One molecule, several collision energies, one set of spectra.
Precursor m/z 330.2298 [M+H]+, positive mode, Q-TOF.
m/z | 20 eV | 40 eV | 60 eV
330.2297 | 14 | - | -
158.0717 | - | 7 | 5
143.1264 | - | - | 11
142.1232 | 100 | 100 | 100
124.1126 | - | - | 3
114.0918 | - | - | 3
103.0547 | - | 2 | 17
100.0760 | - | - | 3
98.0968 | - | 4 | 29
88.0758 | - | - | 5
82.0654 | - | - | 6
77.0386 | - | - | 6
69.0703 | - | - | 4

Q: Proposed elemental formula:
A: C18H27N5O
Q: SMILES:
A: CN(Cc1cnn(-c2ccccc2)n1)CC1CCN(CCO)CC1
